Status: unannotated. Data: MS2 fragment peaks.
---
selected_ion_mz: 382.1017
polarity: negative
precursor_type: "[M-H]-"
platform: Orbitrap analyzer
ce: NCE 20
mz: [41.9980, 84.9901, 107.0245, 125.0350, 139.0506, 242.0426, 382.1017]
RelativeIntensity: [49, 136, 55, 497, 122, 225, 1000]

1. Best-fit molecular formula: C17H16F3N3O4
2. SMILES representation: COC(=O)c1cnn(CC(=O)NC2(c3ccc(OC(F)(F)F)cc3)CC2)c1
